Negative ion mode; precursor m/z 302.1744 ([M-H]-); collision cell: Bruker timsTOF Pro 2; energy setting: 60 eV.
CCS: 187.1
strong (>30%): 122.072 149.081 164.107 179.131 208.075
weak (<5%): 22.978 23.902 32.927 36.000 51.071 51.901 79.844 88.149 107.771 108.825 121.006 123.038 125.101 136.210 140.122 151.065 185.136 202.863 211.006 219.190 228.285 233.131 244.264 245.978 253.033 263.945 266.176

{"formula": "C14H21N7O", "name": "1-(1-ethyl-1H-1,2,3-triazole-5-carbonyl)-4-(5-ethyl-1H-1,2,4-triazol-3-yl)piperidine", "smiles": "CCc1nc(C2CCN(C(=O)c3cnnn3CC)CC2)n[nH]1"}
